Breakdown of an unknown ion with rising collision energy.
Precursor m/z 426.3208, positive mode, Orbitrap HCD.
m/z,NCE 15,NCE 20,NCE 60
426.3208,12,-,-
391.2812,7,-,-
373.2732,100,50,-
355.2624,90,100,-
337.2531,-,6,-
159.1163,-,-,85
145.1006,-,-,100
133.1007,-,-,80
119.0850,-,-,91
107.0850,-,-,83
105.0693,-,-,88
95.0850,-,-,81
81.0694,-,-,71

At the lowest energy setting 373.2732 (C24H37O3+) is the base peak; at the highest, 145.1006 (C11H13+) is.
Question: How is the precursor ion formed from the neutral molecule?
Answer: [M+NH4]+
Question: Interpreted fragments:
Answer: 373.2732 C24H37O3+; 355.2624 C24H35O2+; 159.1163 C12H15+; 145.1006 C11H13+; 133.1007 C10H13+; 119.0850 C9H11+; 107.0850 C8H11+; 105.0693 C8H9+
Question: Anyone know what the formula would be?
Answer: C24H40O5
Question: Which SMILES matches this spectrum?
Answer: CC(CCC(=O)O)C1CCC2C3C(O)CC4CC(O)CCC4(C)C3CC(O)C12C
Question: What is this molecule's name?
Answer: cholic acid
